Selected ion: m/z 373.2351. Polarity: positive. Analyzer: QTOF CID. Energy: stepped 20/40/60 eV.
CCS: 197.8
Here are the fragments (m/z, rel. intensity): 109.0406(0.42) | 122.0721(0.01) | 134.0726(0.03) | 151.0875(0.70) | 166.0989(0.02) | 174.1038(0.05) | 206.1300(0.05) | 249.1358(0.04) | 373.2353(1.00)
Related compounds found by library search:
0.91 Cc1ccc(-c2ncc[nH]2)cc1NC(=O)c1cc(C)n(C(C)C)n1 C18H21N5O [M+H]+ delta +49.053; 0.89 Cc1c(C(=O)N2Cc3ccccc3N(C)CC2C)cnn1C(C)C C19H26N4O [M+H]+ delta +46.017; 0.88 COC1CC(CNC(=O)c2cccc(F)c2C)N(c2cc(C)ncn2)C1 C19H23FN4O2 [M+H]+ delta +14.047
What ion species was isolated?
[M+H]+
Exact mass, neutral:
372.2274
Top-ranked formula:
C19H28N6O2
Precursor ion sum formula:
C19H29N6O2+
Fragmentation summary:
249.1358 C12H17N4O2+, 206.1300 C11H16N3O+, 174.1038 C10H12N3+, 151.0875 C8H11N2O+, 109.0406 C5H5N2O+
What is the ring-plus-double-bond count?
9
Identify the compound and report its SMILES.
CCCn1ncc(C(=O)NCC2CC(OC)CN2c2cc(C)ncn2)c1C
